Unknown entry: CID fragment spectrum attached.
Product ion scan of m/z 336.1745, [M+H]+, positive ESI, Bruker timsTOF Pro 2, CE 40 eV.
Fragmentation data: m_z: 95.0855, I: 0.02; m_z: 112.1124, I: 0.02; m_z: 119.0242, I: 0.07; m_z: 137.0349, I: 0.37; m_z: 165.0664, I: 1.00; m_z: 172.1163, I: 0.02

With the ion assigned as [M+H]+, the free molecule has mass 336.1745 - 1.0073 = 335.1672.
Mass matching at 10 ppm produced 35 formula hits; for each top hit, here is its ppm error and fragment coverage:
C17H25N3O2S +1.4 ppm, 100%
C15H30NO3PS -3.5 ppm, 100%
C12H26ClN7S +4.0 ppm, 100%
C16H30ClNO2S -4.0 ppm, 100%
C17H25N3O2S or C12H26ClN7S? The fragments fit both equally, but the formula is C17H25N3O2S (+1.4 ppm, RDBE 7).
Proposed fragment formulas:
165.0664 C8H9N2O2+, loss of C9H17NS
137.0349 C6H5N2O2+, loss of C11H21NS
119.0242 C6H3N2O+, loss of C11H23NOS
Compound: CCn1cc(NC(=O)N2CCSC3(CCCCC3)C2)ccc1=O; Formula: C17H25N3O2S
